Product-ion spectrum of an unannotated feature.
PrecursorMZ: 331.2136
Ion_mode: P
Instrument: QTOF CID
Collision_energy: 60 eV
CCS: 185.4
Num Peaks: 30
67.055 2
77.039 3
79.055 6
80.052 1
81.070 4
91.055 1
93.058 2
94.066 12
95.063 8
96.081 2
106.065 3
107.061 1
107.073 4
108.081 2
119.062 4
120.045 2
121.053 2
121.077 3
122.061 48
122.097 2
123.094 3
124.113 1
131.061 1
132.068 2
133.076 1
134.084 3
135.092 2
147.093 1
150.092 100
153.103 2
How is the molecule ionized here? [M+H]+
Which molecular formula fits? C18H26N4O2
Annotation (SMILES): CCn1c(C)cc(C(=O)NCC2CCOC2c2cnn(C)c2)c1C
What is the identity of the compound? rac-1-ethyl-2,5-dimethyl-N-{[(2R,3S)-2-(1-methyl-1H-pyrazol-4-yl)oxolan-3-yl]methyl}-1H-pyrrole-3-carboxamide
